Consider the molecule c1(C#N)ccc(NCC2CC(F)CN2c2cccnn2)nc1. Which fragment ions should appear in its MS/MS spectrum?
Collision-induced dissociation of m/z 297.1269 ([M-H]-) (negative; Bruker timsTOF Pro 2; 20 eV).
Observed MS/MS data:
118.0406;87 132.0573;11 277.1219;100
